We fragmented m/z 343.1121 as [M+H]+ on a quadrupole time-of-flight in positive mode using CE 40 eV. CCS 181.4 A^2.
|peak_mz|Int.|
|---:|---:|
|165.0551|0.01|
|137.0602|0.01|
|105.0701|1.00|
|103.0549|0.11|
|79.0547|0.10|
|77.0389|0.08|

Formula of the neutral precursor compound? C18H18N2O3S. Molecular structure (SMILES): COc1cc(OC)cc(-c2nnc(SCCc3ccccc3)o2)c1.
